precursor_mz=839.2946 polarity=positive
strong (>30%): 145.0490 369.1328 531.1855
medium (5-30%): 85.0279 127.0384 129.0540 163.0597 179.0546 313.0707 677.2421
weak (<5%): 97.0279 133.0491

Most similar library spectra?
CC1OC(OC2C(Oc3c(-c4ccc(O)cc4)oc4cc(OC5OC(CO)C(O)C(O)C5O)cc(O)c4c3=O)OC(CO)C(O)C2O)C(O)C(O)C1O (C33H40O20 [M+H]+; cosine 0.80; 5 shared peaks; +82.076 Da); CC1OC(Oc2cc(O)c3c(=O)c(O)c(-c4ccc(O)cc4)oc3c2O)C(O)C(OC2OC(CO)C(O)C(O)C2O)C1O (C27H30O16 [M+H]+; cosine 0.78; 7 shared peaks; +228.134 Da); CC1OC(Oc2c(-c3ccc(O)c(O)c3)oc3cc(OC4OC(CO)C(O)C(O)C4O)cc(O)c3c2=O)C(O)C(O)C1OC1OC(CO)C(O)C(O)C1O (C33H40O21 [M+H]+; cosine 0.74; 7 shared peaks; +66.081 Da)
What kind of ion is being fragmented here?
[M+H]+
Deduce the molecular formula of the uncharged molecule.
C39H50O20
What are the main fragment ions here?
531.1855 C27H31O11+, 369.1328 C21H21O6+, 145.0490 C6H9O4+
Which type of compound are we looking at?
Phenylpropanoids and polyketides > Flavonoids
NP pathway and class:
Shikimates and Phenylpropanoids > Flavonoids > Flavonols
Which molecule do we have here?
Epimedin A1
Structure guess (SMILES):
COc1ccc(-c2oc3c(CC=C(C)C)c(OC4OC(CO)C(O)C(O)C4O)cc(O)c3c(=O)c2OC2OC(C)C(O)C(OC3OC(CO)C(O)C(O)C3O)C2O)cc1
MS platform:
Orbitrap ID-X
Energy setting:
15% (normalized)
